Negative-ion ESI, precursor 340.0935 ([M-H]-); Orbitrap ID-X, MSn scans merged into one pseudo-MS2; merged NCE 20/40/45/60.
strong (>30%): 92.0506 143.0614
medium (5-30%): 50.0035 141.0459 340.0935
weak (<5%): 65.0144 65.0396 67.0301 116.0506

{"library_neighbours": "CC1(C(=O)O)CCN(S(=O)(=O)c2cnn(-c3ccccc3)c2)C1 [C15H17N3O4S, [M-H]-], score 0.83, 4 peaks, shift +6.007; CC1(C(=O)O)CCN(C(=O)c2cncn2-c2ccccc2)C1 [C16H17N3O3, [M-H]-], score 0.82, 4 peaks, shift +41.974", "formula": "C15H17F2N3O2S", "precursor_ion": "C15H16F2N3O2S-", "groups": "sulfonamide; benzene ring; pyrazole", "smiles": "O=S(=O)(NC1CCC(F)(F)CC1)c1cnn(-c2ccccc2)c1"}
